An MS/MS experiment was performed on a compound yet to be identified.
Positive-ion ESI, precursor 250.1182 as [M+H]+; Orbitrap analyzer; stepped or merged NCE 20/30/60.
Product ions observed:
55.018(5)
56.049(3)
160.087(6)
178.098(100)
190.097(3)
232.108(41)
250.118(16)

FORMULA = C12H15N3O3
SMILES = Cc1cc(=O)n(CCC(=O)O)c2nn(C)c(C)c12
